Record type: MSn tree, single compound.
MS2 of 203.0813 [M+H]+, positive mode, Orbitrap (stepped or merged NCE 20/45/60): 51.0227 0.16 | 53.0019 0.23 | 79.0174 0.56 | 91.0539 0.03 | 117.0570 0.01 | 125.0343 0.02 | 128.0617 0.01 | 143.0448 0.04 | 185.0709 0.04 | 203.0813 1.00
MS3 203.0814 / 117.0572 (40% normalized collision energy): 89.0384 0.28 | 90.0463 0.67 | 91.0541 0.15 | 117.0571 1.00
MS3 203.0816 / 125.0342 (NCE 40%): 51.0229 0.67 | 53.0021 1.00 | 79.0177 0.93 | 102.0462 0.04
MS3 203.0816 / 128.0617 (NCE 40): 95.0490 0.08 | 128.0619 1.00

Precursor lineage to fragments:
C11H11N2O2+, minus C6H6 gives C5H5N2O2+
{"formula": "C11H10N2O2", "smiles": "O=C(O)c1cc(Cc2ccccc2)[nH]n1", "name": "5-benzyl-1H-pyrazole-3-carboxylic Acid"}
